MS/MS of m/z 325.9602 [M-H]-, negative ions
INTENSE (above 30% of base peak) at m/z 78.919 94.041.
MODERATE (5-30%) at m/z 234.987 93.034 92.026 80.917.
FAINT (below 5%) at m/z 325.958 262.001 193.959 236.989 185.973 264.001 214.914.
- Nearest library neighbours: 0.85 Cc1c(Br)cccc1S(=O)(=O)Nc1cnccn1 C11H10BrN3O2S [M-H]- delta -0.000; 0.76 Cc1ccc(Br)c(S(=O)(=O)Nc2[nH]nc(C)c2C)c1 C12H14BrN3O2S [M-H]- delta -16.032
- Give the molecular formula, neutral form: C11H10BrN3O2S
- Annotated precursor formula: C11H9BrN3O2S-
- What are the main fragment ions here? 94.041 C4H4N3-; 92.026 C4H2N3-; 78.919 Br-
- Which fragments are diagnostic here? 78.919 = bromide
- Rings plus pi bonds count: 8
- SMILES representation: Cc1cc(Br)ccc1S(=O)(=O)Nc1cnccn1
- Instrument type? Bruker timsTOF Pro 2
- CE: 40 eV
- CCS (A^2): 159.3
